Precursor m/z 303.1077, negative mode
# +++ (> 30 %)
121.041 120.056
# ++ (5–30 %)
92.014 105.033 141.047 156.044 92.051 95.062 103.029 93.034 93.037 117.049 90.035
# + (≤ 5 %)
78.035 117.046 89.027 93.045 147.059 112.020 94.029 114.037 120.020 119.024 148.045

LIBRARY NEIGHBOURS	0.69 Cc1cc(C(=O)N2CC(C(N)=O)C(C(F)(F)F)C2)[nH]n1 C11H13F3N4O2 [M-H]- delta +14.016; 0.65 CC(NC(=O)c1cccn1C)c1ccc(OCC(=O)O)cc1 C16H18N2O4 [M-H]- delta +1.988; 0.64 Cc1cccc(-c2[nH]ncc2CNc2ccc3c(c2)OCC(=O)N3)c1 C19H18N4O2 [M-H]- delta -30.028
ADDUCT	[M-H]-
FORMULA	C12H15F3N4O2
SMILES	C1(C(F)(F)F)CN(C(=O)c2cc(CC)n[nH]2)CC1C(N)=O
INSTRUMENT	Bruker timsTOF Pro 2
COLLISION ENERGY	60 eV
CCS	174.0
